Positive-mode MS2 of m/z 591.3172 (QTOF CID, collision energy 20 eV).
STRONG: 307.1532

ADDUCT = [2M+Na]+
FORMULA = C16H20N4O
PRECURSOR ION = C32H40N8NaO2+
FRAGMENTS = 307.1532 C16H20N4NaO+
